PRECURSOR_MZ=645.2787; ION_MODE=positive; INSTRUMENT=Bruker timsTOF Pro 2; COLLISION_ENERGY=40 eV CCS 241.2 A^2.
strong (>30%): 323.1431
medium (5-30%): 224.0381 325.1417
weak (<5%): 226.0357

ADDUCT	[2M+H]+
FORMULA	C16H22N2O3S
FRAGMENTS	224.0381 C10H10NO3S+
RDBE	7
SMILES	C=C(C)CN(CC)C(=O)c1cc2c(c(S(N)(=O)=O)c1)CCC2
NAME	N-ethyl-N-(2-methylprop-2-en-1-yl)-7-sulfamoyl-2,3-dihydro-1H-indene-5-carboxamide
